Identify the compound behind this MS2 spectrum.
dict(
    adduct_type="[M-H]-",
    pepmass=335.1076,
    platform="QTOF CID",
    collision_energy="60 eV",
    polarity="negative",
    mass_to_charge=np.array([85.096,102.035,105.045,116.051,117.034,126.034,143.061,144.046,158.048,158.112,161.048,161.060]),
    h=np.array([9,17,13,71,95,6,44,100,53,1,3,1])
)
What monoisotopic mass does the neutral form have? 336.1144
Give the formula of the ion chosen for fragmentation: C16H19N2O4S-
Exercise: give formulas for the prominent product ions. 144.046 C9H6NO-, 126.034 C9H4N-, 116.051 C8H6N-
The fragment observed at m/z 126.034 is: C9H4N-
Neutral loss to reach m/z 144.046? C7H13NO3S
Composition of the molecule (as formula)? C16H20N2O4S
Determine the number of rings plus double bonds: 8
Which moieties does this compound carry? methoxy, sulfonamide, benzene ring
Structural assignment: COCCC1(CNS(=O)(=O)c2cnc(-c3ccccc3)o2)CC1
